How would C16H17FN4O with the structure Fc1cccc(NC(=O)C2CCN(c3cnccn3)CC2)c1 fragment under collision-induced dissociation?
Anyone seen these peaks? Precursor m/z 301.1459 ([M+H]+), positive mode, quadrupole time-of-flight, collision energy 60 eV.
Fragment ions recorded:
74.016:106 75.024:106 79.029:148[C4H3N2+] 80.038:106 81.046:999 82.065:575[C5H8N+] 92.048:73[C6H6N+] 95.029:202[C6H4F+] 96.057:101 107.061:115 108.056:991 110.040:207[C6H5FN+] 117.045:127[C7H5N2+] 119.061:137[C7H7N2+] 122.072:103 133.079:135 134.072:489 151.041:77 161.064:88[C10H8FN+] 162.103:215[C9H12N3+]
Ion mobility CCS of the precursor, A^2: 169.6
